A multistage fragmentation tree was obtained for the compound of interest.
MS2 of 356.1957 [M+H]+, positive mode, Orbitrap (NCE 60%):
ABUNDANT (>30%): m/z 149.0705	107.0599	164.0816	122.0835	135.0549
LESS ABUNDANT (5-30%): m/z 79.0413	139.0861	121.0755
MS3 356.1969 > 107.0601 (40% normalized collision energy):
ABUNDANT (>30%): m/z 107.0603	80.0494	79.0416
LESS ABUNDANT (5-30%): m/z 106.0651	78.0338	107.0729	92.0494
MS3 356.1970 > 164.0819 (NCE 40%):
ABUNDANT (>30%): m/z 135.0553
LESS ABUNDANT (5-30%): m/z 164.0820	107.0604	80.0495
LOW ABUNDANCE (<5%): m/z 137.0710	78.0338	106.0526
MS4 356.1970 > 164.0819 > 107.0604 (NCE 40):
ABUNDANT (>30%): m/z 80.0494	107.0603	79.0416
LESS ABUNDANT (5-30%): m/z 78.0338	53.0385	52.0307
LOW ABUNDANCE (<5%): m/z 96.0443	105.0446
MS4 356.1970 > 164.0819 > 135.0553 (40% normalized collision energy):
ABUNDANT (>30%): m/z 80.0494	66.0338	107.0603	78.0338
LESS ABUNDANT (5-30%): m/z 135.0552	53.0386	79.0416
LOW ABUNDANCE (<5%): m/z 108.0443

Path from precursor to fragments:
C20H26N3O3+ -(C14H19NO3)-> C6H7N2+
C20H26N3O3+ -(C12H16O2)-> C8H10N3O+ -(C2H3NO)-> C6H7N2+
C20H26N3O3+ -(C12H16O2)-> C8H10N3O+ -(CH3N)-> C7H7N2O+
Chemical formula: C20H25N3O3. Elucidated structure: COCC1(CNC(=O)c2cnccc2N(C)C)OCCc2ccccc21.
